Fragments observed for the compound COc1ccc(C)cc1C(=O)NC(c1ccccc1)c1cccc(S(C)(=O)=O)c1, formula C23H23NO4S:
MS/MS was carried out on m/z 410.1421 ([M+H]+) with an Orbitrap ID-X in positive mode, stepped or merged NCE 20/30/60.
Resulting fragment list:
- 149.059,54 C9H9O2+
- 165.070,363 C13H9+
- 166.078,1000 C13H10+
- 245.063,763 C14H13O2S+
- 410.142,22 C23H24NO4S+
